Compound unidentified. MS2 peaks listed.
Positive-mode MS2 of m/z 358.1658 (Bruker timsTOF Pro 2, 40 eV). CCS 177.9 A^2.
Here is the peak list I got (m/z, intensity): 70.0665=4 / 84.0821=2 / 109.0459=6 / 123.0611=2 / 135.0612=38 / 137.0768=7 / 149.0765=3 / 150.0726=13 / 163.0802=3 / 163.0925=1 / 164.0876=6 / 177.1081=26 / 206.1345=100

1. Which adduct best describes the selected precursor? [M+H]+
2. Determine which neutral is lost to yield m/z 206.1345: C3H3F3N4
3. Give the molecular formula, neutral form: C16H19F4N5
4. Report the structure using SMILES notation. c1(C2CCN(Cc3nnnn3CC(F)(F)F)C2(C)C)ccccc1F
